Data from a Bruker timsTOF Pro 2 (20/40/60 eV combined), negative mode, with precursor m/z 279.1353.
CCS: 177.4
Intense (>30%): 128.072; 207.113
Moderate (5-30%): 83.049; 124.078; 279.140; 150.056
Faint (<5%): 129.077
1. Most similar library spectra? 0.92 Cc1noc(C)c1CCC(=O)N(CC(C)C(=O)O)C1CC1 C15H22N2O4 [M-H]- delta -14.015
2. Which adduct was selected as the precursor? [M-H]-
3. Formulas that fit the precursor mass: C14H20N2O4 (+1.0 ppm), C7H17F5N6 (-3.2 ppm), C8H21N6O3P (+4.6 ppm), C17H19F3 (-4.7 ppm), C12H25O5P (-4.9 ppm); 18 CHNOPSFCl formulas within 10 ppm
4. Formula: C14H20N2O4
5. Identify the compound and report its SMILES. Cc1noc(C)c1CCC(=O)N(CCC(=O)O)C1CC1
